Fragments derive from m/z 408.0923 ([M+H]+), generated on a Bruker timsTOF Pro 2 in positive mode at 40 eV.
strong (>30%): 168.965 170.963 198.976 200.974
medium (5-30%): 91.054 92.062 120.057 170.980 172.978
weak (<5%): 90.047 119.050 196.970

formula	C18H22BrN3O3
fragments	198.976 C8H8BrO+; 168.965 C7H6Br+; 92.062 C7H8+
smiles	CCCCn1nc(C(=O)N(C)Cc2cc(Br)ccc2OC)ccc1=O
